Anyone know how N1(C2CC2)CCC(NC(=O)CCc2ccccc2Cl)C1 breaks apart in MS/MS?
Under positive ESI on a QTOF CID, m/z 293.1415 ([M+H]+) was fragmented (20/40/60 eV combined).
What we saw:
77.039 11
95.073 9
103.055 32
110.097 99
125.016 17
139.031 30
293.142 100
